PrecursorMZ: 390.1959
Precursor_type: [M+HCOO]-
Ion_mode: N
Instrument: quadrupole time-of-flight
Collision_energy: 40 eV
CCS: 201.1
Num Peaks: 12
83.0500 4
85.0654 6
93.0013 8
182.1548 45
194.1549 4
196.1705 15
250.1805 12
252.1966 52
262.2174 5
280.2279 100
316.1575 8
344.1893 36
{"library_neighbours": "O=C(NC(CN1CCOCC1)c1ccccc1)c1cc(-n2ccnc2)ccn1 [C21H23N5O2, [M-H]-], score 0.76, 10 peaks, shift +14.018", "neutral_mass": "345.1974", "formula": "C17H31NO4S", "precursor_ion": "C18H32NO6S-", "rdbe": "3", "smiles": "CCCCC1CCC(C(=O)NCC2(O)CCS(=O)(=O)CC2)CC1", "name": "4-butyl-N-[(4-hydroxy-1,1-dioxo-1lambda6-thian-4-yl)methyl]cyclohexane-1-carboxamide"}
